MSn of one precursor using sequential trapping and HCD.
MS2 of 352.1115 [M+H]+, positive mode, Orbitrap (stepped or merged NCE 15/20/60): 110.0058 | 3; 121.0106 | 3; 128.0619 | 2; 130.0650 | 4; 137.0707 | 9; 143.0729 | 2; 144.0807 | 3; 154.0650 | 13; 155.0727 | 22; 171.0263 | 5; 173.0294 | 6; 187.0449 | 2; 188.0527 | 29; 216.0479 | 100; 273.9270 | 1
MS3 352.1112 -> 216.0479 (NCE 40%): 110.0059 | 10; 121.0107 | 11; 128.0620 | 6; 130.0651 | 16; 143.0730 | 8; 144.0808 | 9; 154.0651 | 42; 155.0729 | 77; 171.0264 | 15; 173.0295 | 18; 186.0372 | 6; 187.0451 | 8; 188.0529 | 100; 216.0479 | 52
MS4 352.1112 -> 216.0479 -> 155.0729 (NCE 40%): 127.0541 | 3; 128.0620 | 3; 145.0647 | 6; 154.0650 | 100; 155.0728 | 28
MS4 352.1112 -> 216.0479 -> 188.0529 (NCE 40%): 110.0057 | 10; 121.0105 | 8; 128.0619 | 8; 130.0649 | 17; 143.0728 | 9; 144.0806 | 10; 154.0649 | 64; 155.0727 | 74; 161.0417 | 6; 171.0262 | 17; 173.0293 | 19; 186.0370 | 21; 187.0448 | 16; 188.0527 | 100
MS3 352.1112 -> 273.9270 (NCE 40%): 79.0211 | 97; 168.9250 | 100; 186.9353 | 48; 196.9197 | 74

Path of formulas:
C19H18N3O2S+ -(C7H8N2O)-> C12H10NOS+ -(CO)-> C11H10NS+
formula	C19H17N3O2S
smiles	NC(=O)c1cccc(NC(=O)c2c(-n3cccc3)sc3c2CCC3)c1
